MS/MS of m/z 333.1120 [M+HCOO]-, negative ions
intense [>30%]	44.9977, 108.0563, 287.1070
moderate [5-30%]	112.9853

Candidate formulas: C15H17ClN4 (-1.3 ppm), C9H18F2N2O6 (+1.8 ppm), C20H16O2 (-4.3 ppm), C11H18FN4O2P (-4.7 ppm), C11H23F2O2PS (+4.7 ppm); 19 CHNOPSFCl formulas within 5 ppm
Best-fit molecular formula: C15H17ClN4
functional_groups: aniline nitrogen, benzene ring, pyrrolidine, pyrimidine, aryl chloride
Structure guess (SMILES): c1cc(Cl)ccc1N1CCC(Nc2ccnc(C)n2)C1
Which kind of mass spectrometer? Orbitrap ID-X
Energy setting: stepped or merged NCE 15/20/60
